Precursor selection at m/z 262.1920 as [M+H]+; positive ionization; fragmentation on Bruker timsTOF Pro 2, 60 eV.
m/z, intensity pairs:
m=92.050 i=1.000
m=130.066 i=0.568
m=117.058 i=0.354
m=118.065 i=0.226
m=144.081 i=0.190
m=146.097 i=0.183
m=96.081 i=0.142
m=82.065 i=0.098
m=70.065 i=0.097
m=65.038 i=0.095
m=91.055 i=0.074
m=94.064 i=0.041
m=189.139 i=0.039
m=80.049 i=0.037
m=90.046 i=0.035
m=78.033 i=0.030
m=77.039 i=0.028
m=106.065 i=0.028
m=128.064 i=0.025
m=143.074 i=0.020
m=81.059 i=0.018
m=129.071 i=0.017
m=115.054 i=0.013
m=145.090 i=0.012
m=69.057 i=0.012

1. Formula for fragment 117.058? C8H7N+
2. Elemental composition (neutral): C15H23N3O
3. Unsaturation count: 6
4. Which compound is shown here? N,N-dimethyl-2-{4-[(pyridin-3-yl)methyl]piperidin-1-yl}acetamide
5. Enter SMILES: CN(C)C(=O)CN1CCC(Cc2cccnc2)CC1
